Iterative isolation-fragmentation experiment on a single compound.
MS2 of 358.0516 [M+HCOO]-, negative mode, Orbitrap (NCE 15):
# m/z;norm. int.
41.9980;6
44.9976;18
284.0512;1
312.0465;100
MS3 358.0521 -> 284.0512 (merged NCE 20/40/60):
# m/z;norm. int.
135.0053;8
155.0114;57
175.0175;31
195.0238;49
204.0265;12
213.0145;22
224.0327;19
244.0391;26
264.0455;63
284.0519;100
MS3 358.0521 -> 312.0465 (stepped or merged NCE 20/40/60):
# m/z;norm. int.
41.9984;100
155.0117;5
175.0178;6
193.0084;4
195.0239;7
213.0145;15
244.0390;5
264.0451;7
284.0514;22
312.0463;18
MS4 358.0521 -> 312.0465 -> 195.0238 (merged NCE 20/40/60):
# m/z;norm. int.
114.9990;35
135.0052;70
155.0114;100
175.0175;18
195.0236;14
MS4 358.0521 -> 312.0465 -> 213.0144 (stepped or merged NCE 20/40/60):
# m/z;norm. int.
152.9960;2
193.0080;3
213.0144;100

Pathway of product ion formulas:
C13H10F6NO4- -(C2H2O3)-> C11H8F6NO-
C13H10F6NO4- -(CH2O2)-> C12H8F6NO2- -(C4H4FNO2)-> C8H4F5-
C13H10F6NO4- -(CH2O2)-> C12H8F6NO2- -(C4H5NO2)-> C8H3F6-
{"formula": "C12H9F6NO2", "smiles": "CC1NC(=O)OC1c1cc(C(F)(F)F)cc(C(F)(F)F)c1"}
